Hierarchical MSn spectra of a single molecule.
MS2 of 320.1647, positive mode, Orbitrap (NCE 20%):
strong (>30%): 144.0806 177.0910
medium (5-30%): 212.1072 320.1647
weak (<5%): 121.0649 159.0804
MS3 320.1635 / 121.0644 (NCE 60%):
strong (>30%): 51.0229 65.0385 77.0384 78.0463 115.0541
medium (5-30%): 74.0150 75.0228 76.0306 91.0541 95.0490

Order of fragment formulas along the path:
C21H22NO2+, minus C13H13NO gives C8H9O+
Adduct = [M+H]+
Formula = C21H21NO2
Smiles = COc1ccc(CCCC(=O)Nc2ccc3ccccc3c2)cc1
